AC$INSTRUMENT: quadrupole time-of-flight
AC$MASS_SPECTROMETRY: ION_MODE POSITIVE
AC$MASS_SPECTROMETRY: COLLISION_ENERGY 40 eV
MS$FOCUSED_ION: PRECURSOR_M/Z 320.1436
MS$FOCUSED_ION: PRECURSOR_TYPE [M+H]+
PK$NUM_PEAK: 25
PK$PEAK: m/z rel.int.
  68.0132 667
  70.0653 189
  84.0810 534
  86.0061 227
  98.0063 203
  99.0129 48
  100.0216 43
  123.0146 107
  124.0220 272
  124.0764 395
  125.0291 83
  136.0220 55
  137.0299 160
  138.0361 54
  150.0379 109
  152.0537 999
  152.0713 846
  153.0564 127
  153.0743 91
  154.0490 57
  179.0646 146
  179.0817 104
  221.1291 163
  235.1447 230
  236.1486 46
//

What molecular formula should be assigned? C16H21N3O2S. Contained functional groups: amide, piperidine, thiazole. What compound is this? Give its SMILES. CCC(C)c1cc(C(=O)N2CCCCC2c2nccs2)on1.
